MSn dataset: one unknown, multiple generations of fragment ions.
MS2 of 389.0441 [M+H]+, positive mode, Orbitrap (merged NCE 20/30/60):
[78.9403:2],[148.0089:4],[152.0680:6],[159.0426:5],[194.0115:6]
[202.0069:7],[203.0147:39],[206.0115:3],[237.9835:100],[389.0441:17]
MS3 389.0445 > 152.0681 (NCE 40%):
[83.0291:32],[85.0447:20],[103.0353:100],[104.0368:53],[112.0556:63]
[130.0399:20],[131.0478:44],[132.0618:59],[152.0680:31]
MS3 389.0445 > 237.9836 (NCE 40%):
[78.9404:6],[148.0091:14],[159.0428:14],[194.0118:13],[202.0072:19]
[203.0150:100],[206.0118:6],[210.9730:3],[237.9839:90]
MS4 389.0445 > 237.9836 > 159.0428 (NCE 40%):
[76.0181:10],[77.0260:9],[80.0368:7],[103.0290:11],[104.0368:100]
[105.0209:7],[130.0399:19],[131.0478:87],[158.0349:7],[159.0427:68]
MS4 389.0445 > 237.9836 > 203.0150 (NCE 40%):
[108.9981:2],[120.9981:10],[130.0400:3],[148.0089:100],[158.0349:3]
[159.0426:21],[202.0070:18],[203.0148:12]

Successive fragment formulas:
C15H13ClF3N4OS+ -(C9H4ClN3OS)-> C6H9F3N+
C15H13ClF3N4OS+ -(C6H8F3N)-> C9H5ClN3OS+ -(Cl)-> C9H5N3OS+
formula: C15H12ClF3N4OS
smiles: FC(F)(F)C12CC1CN(C(=O)Nc1cnc(-c3ccc(Cl)s3)nc1)C2
